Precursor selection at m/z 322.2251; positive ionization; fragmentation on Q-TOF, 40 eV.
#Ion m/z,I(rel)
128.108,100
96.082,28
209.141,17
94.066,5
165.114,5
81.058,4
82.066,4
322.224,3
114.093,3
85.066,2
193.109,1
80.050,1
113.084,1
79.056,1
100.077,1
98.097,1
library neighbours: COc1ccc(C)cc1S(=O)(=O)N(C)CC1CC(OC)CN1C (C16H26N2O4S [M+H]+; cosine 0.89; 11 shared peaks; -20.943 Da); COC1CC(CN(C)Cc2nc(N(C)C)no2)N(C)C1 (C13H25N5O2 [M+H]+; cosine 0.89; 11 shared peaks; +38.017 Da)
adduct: [M+H]+
formula: C16H27N5O2
smiles: COC1CC(CN(C)c2ccnc(N3CCOCC3)n2)N(C)C1
